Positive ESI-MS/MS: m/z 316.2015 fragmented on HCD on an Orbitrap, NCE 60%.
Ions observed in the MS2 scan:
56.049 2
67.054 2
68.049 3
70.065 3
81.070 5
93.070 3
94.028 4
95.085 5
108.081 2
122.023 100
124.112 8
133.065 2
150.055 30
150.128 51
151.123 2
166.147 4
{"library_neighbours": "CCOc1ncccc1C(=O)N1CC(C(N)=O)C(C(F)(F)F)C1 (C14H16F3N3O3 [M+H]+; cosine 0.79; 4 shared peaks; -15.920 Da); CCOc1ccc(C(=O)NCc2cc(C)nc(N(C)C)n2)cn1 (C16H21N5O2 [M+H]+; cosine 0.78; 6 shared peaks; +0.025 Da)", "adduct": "[M+H]+", "formula": "C18H25N3O2", "fragments": "150.128 C10H16N+, 150.055 C8H8NO2+, 122.023 C6H4NO2+", "smiles": "CCOc1ccc(C(=O)N2CC(N3CC4CCCC4C3)C2)cn1"}
